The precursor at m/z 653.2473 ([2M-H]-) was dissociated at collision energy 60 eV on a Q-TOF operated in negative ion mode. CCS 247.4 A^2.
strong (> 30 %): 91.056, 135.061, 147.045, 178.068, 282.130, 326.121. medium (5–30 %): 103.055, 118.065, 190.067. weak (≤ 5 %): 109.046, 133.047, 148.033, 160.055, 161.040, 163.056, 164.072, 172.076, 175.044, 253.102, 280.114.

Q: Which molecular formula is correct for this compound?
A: C19H18FNO3
Q: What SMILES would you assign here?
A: O=C(O)C(Cc1ccccc1)NC(=O)C1CC1c1ccc(F)cc1
